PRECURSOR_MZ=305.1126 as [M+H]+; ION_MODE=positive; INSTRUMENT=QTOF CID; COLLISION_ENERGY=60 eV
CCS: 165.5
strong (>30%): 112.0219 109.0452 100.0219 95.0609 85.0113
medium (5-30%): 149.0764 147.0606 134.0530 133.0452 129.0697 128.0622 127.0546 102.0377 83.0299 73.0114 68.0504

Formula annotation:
C16H17FN2OS
Q: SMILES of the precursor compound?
Cc1ncsc1CNC(=O)C1CC(c2ccc(F)cc2)C1
